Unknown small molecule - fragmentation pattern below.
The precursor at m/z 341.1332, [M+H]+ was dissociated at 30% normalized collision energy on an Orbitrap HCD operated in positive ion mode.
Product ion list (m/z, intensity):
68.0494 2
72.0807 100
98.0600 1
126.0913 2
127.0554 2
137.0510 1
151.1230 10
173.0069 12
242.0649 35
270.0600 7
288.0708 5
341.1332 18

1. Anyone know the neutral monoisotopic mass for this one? 340.1257
2. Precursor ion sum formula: C16H22FN2O3S+
3. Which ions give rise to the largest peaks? 242.0649 C11H13FNO2S+, 173.0069 C7H6FO2S+, 72.0807 C4H10N+
4. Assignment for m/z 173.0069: C7H6FO2S+
5. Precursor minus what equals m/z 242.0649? C5H9NO
6. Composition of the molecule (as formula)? C16H21FN2O3S
7. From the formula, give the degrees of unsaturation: 7
8. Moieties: amide, sulfonamide, benzene ring, pyrrolidine, aryl fluoride
9. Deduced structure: Cc1cc(F)cc(S(=O)(=O)N2CCC(C(=O)N3CCCC3)C2)c1
